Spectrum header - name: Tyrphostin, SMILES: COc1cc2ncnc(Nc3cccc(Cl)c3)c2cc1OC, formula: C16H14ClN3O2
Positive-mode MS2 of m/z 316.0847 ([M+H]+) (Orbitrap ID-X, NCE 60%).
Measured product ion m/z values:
large: m/z 300.0544, 272.0594
medium: m/z 242.0485, 270.0439, 255.0566, 271.0517
small: m/z 254.0487, 264.0775, 236.0826, 282.0439, 190.0614, 301.0623
